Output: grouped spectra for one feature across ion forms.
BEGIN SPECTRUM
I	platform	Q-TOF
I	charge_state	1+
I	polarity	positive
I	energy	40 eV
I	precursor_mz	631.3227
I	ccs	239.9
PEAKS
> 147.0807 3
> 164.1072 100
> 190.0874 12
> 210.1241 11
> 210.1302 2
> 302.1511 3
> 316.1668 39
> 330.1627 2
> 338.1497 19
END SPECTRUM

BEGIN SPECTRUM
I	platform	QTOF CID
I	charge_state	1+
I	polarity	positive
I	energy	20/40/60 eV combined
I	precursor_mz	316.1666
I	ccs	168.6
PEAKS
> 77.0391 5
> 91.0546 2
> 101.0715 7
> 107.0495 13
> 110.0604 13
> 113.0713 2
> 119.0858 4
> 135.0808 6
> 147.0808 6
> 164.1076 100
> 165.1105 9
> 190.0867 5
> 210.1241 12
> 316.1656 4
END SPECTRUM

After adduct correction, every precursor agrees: 315.1577 from 631.3227 as [2M+H]+; 315.1593 from 316.1666 as [M+H]+.
- What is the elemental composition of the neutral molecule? C17H21N3O3
- Major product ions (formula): from the [M+H]+ precursor, 210.1241 C10H16N3O2+; 164.1076 C10H14NO+; 110.0604 C6H8NO+; 107.0495 C7H7O+; 101.0715 C4H9N2O+
- Structure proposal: Cc1cc(CCNC(=O)N2Cc3ccccc3OCC2C)on1
- Structure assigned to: 3-methyl-N-[2-(3-methyl-1,2-oxazol-5-yl)ethyl]-2,3,4,5-tetrahydro-1,4-benzoxazepine-4-carboxamide
